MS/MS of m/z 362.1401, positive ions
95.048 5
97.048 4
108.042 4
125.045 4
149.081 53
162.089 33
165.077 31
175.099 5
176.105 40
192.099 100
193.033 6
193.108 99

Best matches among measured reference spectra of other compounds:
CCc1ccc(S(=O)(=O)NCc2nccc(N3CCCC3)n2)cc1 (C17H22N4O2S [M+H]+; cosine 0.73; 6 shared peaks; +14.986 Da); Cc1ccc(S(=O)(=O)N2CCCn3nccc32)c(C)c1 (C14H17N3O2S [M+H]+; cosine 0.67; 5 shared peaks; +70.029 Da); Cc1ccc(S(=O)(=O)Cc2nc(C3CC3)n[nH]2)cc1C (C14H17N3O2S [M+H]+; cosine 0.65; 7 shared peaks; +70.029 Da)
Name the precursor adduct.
[M+Na]+
neutral_monoisotopic_mass:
339.1504
Formulas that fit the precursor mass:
C17H25NO4S (+1.3 ppm), C20H22ClN3 (+1.9 ppm), C12H26ClN5O2S (+3.8 ppm), C13H18F5N5 (+7.8 ppm); 41 CHNOPSFCl formulas within 10 ppm
Formula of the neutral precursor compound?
C17H25NO4S
Identify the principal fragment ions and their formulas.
193.108 C9H16NNaO2+; 193.033 C10H9O2S+; 192.099 C9H15NNaO2+; 176.105 C9H15NNaO+; 165.077 C7H12NNaO2+; 162.089 C8H13NNaO+; 97.048 C3H8NNaO+; 95.048 C6H7O+
Structure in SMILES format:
Cc1ccc(C)c(S(=O)(=O)C2(C(=O)NCCCO)CCCC2)c1
MS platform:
Bruker timsTOF Pro 2
CE:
40 eV
Collision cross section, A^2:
181.2
